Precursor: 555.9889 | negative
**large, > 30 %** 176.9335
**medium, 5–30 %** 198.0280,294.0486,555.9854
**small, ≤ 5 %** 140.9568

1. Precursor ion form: [M+Cl]-
2. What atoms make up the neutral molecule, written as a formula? C20H16Cl2F3N3O4S
3. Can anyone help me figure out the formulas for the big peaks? 198.0280 C8H3F3N3-, 176.9335 C6H3Cl2S-
4. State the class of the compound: Triazoles
5. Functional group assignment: alcohol; thioether; benzene ring; aryl fluoride; aryl chloride
6. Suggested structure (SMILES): OCC1OC(Sc2ccc(Cl)c(Cl)c2)C(O)C(n2cc(-c3cc(F)c(F)c(F)c3)nn2)C1O
7. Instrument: Orbitrap ID-X
8. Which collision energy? NCE 20/30/60 merged
